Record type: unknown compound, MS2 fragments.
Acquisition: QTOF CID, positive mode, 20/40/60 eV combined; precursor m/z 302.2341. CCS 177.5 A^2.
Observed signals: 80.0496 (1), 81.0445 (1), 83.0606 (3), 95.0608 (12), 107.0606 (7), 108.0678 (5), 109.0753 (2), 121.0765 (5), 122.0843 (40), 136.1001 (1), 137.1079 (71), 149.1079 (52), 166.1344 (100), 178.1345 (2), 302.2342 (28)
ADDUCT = [M+H]+
FORMULA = C17H27N5
SMILES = C(C)(C)(C)c1n[nH]cc1CNCCc1cn2c(n1)CCCC2
